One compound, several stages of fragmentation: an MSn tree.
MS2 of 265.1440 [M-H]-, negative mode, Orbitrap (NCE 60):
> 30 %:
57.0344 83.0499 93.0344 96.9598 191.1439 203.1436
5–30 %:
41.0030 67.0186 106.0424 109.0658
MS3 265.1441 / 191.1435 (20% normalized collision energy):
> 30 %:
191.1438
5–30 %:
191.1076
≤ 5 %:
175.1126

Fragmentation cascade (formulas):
C15H21O4-, minus C2H2O3 gives C13H19O-
{"formula": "C15H22O4", "class": "Terpene lactones", "smiles": "CC1=C2CC3(C)C(C)CCCC3C(O)C2(O)OC1=O", "name": "(4aR,5S)-9,9a-dihydroxy-3,4a,5-trimethyl-5,6,7,8,8a,9-hexahydro-4H-benzo[f][1]benzofuran-2-one"}
